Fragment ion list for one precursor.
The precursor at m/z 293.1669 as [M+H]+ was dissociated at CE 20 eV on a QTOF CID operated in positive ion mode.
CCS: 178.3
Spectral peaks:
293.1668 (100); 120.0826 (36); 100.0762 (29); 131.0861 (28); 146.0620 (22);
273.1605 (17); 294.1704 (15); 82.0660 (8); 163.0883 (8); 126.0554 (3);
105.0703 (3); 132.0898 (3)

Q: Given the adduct [M+H]+, what is the neutral mass? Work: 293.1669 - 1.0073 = 292.1596 Da.
Mass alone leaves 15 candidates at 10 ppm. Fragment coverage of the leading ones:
C13H22F2N2O3 -0.8 ppm, 59%
C16H21FN2O2 +3.1 ppm, 87%
C13H25FN2O2S -8.4 ppm, 59%
C9H18F2N8O +8.4 ppm, 56%
Preferred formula C16H21FN2O2 -- +3.1 ppm, RDBE 7, strongest fragment support.
How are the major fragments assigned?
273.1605 C16H21N2O2+, loss of hydrogen fluoride (FH)
163.0883 C6H12FN2O2+, loss of C10H10
146.0620 C6H9FNO2+, loss of C10H13N
126.0554 C6H8NO2+, loss of C10H14FN
120.0826 C5H11FNO+, loss of C11H11NO
100.0762 C5H10NO+, loss of C11H12FNO
82.0660 C5H8N+, loss of C11H14FNO2
The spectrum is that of 3-fluoro-3-(hydroxymethyl)-N-[(1r,3r)-3-phenylcyclobutyl]pyrrolidine-1-carboxamide, C16H21FN2O2, SMILES O=C(NC1CC(c2ccccc2)C1)N1CCC(F)(CO)C1.
